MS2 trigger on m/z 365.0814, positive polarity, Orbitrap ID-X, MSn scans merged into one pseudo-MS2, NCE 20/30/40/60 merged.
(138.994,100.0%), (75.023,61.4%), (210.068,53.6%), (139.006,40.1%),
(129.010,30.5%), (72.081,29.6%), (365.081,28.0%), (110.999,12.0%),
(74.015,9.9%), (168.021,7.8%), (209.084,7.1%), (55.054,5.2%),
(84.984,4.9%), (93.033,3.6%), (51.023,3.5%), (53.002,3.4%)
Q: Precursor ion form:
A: [M+H]+
Q: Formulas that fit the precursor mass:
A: C15H6F2N10 (-1.0 ppm), C18H18Cl2N2O2 (-1.1 ppm), C15H21ClO6S (-1.7 ppm), C17H9F5N4 (-1.7 ppm); 71 CHNOPSFCl formulas within 5 ppm
Q: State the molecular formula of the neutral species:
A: C18H18Cl2N2O2
Q: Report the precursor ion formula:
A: C18H19Cl2N2O2+
Q: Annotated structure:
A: O=C(NCCCCNC(=O)c1cccc(Cl)c1)c1cccc(Cl)c1
Q: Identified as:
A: 3-chloro-N-[4-[(3-chlorobenzoyl)amino]butyl]benzamide
